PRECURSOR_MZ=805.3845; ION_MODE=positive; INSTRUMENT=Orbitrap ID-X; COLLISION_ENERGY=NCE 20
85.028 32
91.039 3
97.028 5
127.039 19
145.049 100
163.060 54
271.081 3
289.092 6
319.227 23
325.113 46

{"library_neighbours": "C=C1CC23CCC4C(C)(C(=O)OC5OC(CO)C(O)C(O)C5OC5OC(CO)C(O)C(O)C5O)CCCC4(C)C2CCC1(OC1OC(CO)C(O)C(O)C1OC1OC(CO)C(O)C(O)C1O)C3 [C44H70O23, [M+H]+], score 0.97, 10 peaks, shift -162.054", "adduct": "[M+H]+", "formula": "C38H60O18", "class": "Lipids and lipid-like molecules / Prenol lipids", "smiles": "C=C1CC23CCC4C(C)(C(=O)O)CCCC4(C)C2CCC1(OC1OC(CO)C(O)C(OC2OC(CO)C(O)C(O)C2O)C1OC1OC(CO)C(O)C(O)C1O)C3", "name": "Rebaudioside B", "main_genus": "Stevia"}
